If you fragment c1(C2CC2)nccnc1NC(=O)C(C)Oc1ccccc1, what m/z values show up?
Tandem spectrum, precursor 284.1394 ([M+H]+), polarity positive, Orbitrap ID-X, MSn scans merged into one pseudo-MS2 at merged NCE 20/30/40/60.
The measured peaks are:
mz[51.0229]=19, mz[77.0384]=8, mz[93.0446]=10, mz[93.0698]=10, mz[95.0490]=30, mz[119.0603]=7, mz[120.0555]=25, mz[121.0644]=25, mz[133.0634]=7, mz[134.0712]=24, mz[135.0916]=7, mz[136.0868]=15, mz[146.0711]=11, mz[147.0790]=14, mz[162.0662]=7, mz[162.1025]=100, mz[176.0818]=58, mz[190.0974]=97, mz[191.1052]=16, mz[284.1393]=25.
